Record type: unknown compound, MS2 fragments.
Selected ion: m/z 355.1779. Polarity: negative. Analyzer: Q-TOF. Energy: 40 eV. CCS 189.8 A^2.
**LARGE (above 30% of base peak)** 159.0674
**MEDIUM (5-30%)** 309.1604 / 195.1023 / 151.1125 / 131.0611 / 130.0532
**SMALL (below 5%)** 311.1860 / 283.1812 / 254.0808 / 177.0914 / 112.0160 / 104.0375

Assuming [M-H]-, what neutral mass results? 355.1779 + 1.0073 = 356.1852 Da.
A 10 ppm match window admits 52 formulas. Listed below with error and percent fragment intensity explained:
C19H24N4O3 +0.9 ppm, 100%
C13H25N8O2P +3.8 ppm, 100%
C12H21FN10O2 +5.3 ppm, 100%
Candidate C19H24N4O3 preferred (+0.9 ppm, RDBE 10); candidates such as C13H25N8O2P achieve the same coverage only with more heteroatom kinds.
Top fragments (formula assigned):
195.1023 C11H15O3-, loss of C8H8N4
159.0674 C8H7N4-, loss of C11H16O3
151.1125 C10H15O-, loss of C9H8N4O2
Parts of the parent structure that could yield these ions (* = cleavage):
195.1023 *C(=O)C(C)(CC(=O)O)C1CCCCC1
159.0674 *Nc1cccc(-n2ccnn2)c1
Spectrum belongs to 3-cyclohexyl-3-methyl-3-{[3-(1H-1,2,3-triazol-1-yl)phenyl]carbamoyl}propanoic acid (C19H24N4O3); structure given as CC(CC(=O)O)(C(=O)Nc1cccc(-n2ccnn2)c1)C1CCCCC1.
